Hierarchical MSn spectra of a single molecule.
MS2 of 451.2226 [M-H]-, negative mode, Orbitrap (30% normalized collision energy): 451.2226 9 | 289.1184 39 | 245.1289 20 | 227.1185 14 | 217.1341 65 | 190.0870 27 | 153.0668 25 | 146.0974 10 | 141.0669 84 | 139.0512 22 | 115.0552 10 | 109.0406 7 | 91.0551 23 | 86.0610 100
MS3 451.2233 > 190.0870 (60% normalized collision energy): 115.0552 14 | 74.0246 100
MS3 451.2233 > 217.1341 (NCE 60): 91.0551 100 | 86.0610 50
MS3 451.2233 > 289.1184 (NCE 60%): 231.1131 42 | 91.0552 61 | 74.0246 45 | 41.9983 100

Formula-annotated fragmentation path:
C26H31N2O5- -(C15H19NO3)-> C11H12NO2-
C26H31N2O5- -(C13H14O4)-> C13H17N2O-
C26H31N2O5- -(C11H14O)-> C15H17N2O4-
1. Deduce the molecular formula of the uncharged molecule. C26H32N2O5
2. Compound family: Organic acids and derivatives > Peptidomimetics > Peptoid-peptide hybrids
3. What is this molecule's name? Delapril
4. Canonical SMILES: C(Cc1ccccc1)C(NC(C)C(=O)N(CC(=O)O)C1Cc2ccccc2C1)C(=O)OCC
